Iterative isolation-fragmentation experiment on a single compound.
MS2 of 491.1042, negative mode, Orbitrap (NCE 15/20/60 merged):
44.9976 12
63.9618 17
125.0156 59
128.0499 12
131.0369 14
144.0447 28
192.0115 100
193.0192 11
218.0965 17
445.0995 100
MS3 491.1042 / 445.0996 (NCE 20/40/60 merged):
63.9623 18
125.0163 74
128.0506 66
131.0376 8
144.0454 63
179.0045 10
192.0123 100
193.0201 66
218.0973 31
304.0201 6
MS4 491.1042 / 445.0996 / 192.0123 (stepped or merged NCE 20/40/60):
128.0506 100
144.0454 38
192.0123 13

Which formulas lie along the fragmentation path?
C23H24ClN2O6S-, minus CH2O2 gives C22H22ClN2O4S-, minus C13H16ClNO2 gives C9H6NO2S-
Ion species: [M+HCOO]-. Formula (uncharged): C22H23ClN2O4S. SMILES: O=C(Cn1cc(S(=O)(=O)Cc2ccccc2Cl)c2ccccc21)NCC1CCCO1.
